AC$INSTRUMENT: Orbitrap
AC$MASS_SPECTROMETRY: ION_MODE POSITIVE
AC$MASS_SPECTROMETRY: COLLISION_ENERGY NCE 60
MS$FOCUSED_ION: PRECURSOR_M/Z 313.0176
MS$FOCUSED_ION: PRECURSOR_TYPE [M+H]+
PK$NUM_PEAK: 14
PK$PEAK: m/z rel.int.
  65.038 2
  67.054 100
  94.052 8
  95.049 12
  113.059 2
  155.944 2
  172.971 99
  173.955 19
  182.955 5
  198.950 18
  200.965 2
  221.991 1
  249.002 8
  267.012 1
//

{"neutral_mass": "312.0110", "formula": "C12H13BrN2O3", "rdbe": "7", "smiles": "O=C(O)C1CCC(C(=O)Nc2ccc(Br)cn2)C1"}
